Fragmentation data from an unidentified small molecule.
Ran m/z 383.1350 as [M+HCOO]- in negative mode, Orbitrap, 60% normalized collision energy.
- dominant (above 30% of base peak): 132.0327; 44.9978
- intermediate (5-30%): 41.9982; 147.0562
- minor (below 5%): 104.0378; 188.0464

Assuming [M+HCOO]-, subtracting the adduct gives 383.1350 - 44.9982 = 338.1368 Da for the neutral.
Mass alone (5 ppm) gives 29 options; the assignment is C18H18N4O3, error -3.2 ppm, RDBE 12.
Annotated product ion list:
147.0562 C8H7N2O-, loss of C11H12N2O4
132.0327 C7H4N2O-, loss of C12H15N2O4
104.0378 C6H4N2-, loss of C13H15N2O5
41.9982 CNO-, loss of C18H19N3O4; cyanate
Structural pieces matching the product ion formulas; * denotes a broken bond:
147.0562 *c1cnn2ccc(OC)cc12
132.0327 *Oc1ccn2ncc(*)c2c1
ID: COc1ccn2ncc(C(=O)NC(Cc3ccccc3)C(N)=O)c2c1  FORMULA: C18H18N4O3
